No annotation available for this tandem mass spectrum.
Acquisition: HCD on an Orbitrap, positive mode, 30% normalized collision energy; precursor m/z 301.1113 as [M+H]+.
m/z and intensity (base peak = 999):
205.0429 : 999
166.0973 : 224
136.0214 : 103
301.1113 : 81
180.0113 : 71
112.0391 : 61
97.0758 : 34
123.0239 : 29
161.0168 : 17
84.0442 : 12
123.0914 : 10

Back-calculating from [M+H]+, 301.1113 - 1.0073 yields a neutral mass of 300.1040 Da.
How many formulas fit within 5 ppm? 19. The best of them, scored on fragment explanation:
C15H16N4OS -1.5 ppm, 90%
C9H15F3N4O4 -1.7 ppm, 73%
C7H18ClFN8S -2.5 ppm, 82%
Top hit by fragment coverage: C15H16N4OS [-1.5 ppm, RDBE 10]
Can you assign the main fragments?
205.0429 C10H9N2OS+, loss of C5H8N2
166.0973 C8H12N3O+, loss of C7H5NS
136.0214 C7H6NS+, loss of C8H11N3O
97.0758 C5H9N2+, loss of C10H8N2OS
Substructure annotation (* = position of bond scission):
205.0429 *CCNC(=O)c1nc2ccccc2s1
166.0973 *C(=O)NCCn1nc(C)cc1C
136.0214 *c1nc2ccccc2s1
97.0758 *n1nc(C)cc1C
Identified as Cc1cc(C)n(CCNC(=O)c2nc3ccccc3s2)n1 (molecular formula C15H16N4OS).
